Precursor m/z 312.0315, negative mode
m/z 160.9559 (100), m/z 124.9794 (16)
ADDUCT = [M-H]-
FORMULA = C13H13Cl2N3O2
SMILES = Cc1cc(NC(=O)COc2ccc(Cl)cc2Cl)n(C)n1
INSTRUMENT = Orbitrap ID-X
COLLISION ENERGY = 60% (normalized)
